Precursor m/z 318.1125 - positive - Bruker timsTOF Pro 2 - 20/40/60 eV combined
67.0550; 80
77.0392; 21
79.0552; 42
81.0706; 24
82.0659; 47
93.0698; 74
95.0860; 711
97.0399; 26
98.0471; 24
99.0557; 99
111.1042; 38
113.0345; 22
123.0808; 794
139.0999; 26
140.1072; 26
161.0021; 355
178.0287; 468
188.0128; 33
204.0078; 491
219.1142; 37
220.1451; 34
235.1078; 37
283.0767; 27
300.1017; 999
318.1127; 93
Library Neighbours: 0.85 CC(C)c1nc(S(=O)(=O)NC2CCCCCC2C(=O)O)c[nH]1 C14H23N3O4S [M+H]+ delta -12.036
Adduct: [M+H]+
Candidate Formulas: C12H19N3O5S (+2.2 ppm), C11H24ClNO5S (-3.6 ppm), C10H16FN7O2S (-5.7 ppm), C11H22Cl2FN3O2 (-6.6 ppm); 54 CHNOPSFCl formulas within 10 ppm
Formula: C12H19N3O5S
Neutral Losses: H2O (water) to 300.1017
Smiles: Cc1onc(N)c1S(=O)(=O)NC1CCCCCC1C(=O)O
